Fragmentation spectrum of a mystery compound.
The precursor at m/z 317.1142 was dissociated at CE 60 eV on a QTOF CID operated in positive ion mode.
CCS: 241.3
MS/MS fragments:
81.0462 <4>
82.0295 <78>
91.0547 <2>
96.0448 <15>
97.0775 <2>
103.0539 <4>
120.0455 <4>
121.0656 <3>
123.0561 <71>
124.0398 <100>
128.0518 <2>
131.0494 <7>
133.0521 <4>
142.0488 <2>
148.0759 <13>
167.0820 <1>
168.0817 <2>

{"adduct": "[M+H]+", "neutral_mass": "316.1059", "precursor_ion": "C16H17N2O5+", "formula": "C16H16N2O5", "rdbe": "10", "groups": "carboxylic acid; amide; benzene ring", "name": "4-(2,5-dimethyl-1,3-oxazole-4-carbonyl)-2,3,4,5-tetrahydro-1,4-benzoxazepine-5-carboxylic acid", "smiles": "Cc1nc(C(=O)N2CCOc3ccccc3C2C(=O)O)c(C)o1"}
